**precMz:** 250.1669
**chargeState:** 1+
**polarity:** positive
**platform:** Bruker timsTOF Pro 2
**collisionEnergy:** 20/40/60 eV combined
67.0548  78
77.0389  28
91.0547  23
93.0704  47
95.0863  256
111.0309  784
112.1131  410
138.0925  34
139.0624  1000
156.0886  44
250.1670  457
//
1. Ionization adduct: [M+H]+
2. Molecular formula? C12H19N5O
3. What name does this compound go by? N-(1-ethyl-1H-1,2,3-triazol-4-yl)-2-azaspiro[3.4]octane-2-carboxamide
4. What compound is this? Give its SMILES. CCn1cc(NC(=O)N2CC3(CCCC3)C2)nn1
